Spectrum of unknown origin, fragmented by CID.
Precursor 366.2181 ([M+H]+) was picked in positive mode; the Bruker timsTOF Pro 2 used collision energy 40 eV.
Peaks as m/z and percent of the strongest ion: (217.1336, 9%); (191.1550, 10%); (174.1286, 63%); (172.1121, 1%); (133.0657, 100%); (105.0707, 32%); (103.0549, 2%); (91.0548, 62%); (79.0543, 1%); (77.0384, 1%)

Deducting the [M+H]+ adduct from the precursor gives 366.2181 - 1.0073 = 365.2108 Da.
Taking C22H27N3O2 from the 35 candidates at 10 ppm (+1.4 ppm error, RDBE 11).
Assigned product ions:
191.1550 C12H19N2+, loss of C10H9NO2
174.1286 C12H16N+, loss of C10H12N2O2
133.0657 C9H9O+, loss of C13H19N3O
105.0707 C8H9+, loss of C14H19N3O2
91.0548 C7H7+, loss of C15H21N3O2; benzyl/tropylium
Interpreted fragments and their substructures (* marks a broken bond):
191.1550 *NC1CCN(Cc2ccccc2)CC1
174.1286 *C1CCN(Cc2ccccc2)CC1
133.0657 *C1CCOc2ccccc21
91.0548 *Cc1ccccc1
Structure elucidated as O=C(NC1CCN(Cc2ccccc2)CC1)NC1CCOc2ccccc21; its formula is C22H27N3O2.
